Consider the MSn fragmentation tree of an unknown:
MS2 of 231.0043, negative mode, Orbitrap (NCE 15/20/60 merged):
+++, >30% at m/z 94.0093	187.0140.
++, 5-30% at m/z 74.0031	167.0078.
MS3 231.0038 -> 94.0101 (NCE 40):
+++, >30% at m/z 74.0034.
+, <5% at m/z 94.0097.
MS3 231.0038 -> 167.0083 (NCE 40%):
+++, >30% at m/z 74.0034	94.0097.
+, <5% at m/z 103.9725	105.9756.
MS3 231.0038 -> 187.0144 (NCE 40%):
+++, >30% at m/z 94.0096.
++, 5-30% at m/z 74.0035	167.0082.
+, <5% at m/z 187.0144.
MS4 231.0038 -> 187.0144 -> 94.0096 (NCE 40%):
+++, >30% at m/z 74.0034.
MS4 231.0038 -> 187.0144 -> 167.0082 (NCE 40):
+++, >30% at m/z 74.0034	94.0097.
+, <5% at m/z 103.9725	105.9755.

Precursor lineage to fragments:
C8H5F2N2O2S- -(CHFO2)-> C7H4FN2S-
C8H5F2N2O2S- -(CO2)-> C7H5F2N2S- -(FH)-> C7H4FN2S-
1. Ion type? [M-H]-
2. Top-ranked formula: C8H6F2N2O2S
3. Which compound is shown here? 3-(difluoromethyl)-1-methyl-1H-thieno[2,3-c]pyrazole-5-carboxylic acid
4. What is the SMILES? Cn1nc(C(F)F)c2cc(C(=O)O)sc21
